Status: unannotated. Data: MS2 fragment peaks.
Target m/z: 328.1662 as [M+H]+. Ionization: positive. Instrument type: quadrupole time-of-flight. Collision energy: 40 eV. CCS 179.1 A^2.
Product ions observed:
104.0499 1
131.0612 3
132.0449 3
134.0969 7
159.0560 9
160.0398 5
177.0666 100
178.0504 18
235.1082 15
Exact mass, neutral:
327.1583
Looking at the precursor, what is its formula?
C18H22N3O3+
Peak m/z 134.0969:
C9H12N+
Which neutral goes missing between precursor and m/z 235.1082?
C6H7N
Predicted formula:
C18H21N3O3
Which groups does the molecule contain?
amide, lactam, aniline nitrogen, benzene ring, furan
Suggested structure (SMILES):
CC(CNc1ccccc1)NC(=O)c1coc2c1C(=O)NCCC2
